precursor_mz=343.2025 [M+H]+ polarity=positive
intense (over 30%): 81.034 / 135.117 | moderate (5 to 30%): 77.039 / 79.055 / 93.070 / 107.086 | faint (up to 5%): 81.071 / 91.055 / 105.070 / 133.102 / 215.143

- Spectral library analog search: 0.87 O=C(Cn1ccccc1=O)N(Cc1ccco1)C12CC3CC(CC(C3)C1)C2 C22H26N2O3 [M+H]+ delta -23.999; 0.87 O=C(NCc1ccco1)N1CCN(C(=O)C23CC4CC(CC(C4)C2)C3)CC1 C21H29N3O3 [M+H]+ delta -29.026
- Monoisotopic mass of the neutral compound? 342.1943
- State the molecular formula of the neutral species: C20H26N2O3
- Enter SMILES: O=C(NC12CC3CC(CC(C3)C1)C2)C1CC(=O)N(Cc2ccco2)C1
- MS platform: Bruker timsTOF Pro 2
- Collision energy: 60 eV
- CCS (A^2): 187.9
